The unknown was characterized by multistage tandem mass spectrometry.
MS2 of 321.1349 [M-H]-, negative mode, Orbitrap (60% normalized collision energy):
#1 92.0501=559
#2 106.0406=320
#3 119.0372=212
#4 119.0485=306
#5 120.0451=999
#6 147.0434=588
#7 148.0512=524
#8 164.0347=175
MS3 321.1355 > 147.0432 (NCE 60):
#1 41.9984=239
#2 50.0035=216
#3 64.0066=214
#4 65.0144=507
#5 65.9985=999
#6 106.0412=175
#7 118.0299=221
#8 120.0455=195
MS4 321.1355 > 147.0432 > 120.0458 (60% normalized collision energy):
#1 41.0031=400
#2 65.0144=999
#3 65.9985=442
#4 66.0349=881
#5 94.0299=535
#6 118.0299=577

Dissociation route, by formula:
C18H17N4O2- -(C11H12NO)-> C7H5N3O-
FORMULA: C18H18N4O2
SMILES: c1(C2CCN(C(=O)c3cn4nc(C)cc4[nH]c3=O)C2)ccccc1
